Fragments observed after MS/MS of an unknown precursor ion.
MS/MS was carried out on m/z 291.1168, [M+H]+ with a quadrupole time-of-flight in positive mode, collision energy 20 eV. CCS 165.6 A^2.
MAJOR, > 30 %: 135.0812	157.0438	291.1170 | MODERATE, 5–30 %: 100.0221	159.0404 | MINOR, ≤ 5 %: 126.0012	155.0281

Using [M+H]+, the arithmetic 291.1168 - 1.0073 gives 290.1095 Da for M.
Of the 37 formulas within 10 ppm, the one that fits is C15H18N2O2S (+2.2 ppm, RDBE 8).
Fragment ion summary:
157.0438 C6H9N2OS+, loss of C9H10O
155.0281 C6H7N2OS+, loss of C9H12O
135.0812 C9H11O+, loss of C6H8N2OS
100.0221 C4H6NS+, loss of C11H13NO2
Each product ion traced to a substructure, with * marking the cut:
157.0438 *N(C)C(=O)c1scnc1C
155.0281 *N(C)C(=O)c1scnc1C
135.0812 *C(C)c1ccccc1OC
100.0221 *c1scnc1C
Candidate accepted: COc1ccccc1C(C)N(C)C(=O)c1scnc1C, C15H18N2O2S.
